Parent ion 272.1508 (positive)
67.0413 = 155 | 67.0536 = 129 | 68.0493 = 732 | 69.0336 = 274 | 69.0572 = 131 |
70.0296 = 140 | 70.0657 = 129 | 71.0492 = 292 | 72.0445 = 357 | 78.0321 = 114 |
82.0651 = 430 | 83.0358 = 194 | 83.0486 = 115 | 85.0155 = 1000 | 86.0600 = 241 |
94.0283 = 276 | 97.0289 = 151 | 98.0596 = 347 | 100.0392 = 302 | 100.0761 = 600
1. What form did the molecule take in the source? [M+H]+
2. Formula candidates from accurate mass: C11H18FN5O2 (-3.4 ppm), C13H21NO5 (+5.7 ppm), C13H22ClN3O (-6.0 ppm), C7H22N5O4P (+9.5 ppm), C9H23FN3O3P (-9.5 ppm); 14 CHNOPSFCl formulas within 10 ppm
3. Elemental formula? C13H21NO5
4. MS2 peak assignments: 100.0761 C5H10NO+, 85.0155 C3H3NO2+, 68.0493 C4H6N+
5. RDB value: 4
6. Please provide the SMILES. COC1(CC(=O)N2CCC(OC)(C(=O)O)C2)CCC1
7. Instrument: Bruker timsTOF Pro 2
8. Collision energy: 60 eV
9. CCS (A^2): 160.0
